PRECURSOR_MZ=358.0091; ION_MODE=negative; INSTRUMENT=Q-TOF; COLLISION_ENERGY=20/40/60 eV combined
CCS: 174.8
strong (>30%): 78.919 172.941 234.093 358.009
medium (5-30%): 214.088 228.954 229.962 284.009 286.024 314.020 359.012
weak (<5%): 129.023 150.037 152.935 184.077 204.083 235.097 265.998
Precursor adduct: [M-H]-. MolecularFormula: C14H15BrFNO4. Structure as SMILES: Brc1ccc(C(=O)N(CC(=O)O)C2CCOCC2)cc1F.
